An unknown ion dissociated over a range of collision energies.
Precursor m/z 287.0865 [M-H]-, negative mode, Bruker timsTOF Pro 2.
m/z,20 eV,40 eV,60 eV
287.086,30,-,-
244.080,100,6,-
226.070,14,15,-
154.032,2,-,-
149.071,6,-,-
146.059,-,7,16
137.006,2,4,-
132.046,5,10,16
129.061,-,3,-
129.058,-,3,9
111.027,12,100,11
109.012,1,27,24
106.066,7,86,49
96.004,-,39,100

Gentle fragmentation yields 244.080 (C14H14NOS-) as the main ion, while stronger fragmentation makes 96.004 (C5H4S-) the main ion.
Molecular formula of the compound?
C15H16N2O2S
What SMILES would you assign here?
NC(=O)Cc1ccccc1NC(=O)CCc1ccsc1
Substance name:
N-[2-(carbamoylmethyl)phenyl]-3-(thiophen-3-yl)propanamide
